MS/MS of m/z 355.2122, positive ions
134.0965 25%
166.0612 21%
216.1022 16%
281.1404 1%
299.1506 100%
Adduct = [M+H]+
Candidate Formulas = C17H30ClF3N2 (-0.1 ppm), C16H31FO7 (-1.3 ppm), C20H26N4O2 (-1.8 ppm), C13H23FN10O (+2.5 ppm), C17H32F2O3S (+2.5 ppm); 20 CHNOPSFCl formulas within 5 ppm
Formula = C20H26N4O2
Smiles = Cc1cccc(N2CC(C(=O)Nc3ccnn3C(C)(C)C)CC2=O)c1C
Instrument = Orbitrap ID-X
Collision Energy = 15% (normalized)
